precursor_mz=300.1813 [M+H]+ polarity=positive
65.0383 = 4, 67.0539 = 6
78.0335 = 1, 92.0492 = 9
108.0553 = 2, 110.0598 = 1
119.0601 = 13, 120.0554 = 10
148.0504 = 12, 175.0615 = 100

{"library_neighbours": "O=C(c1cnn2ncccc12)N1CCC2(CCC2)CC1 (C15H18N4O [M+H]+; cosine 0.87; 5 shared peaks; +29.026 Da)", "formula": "C16H21N5O", "fragments": "175.0615 C8H7N4O+, 148.0504 C7H6N3O+, 120.0554 C6H6N3+, 92.0492 C6H6N+, 67.0539 C5H7+, 65.0383 C5H5+", "smiles": "Cn1ccc(-c2[nH]ncc2C(=O)NC2CC23CCCCC3)n1", "instrument": "Orbitrap ID-X", "collision_energy": "60% (normalized)"}
